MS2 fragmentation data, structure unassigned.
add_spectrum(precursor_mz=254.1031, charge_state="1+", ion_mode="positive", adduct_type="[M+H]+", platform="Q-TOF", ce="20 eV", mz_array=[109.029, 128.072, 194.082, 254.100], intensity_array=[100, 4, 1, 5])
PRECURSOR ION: C12H16NO5+
FORMULA: C12H15NO5
NAME: 2-[4-(2-methylfuran-3-carbonyl)morpholin-2-yl]acetic acid
SMILES: Cc1occc1C(=O)N1CCOC(CC(=O)O)C1
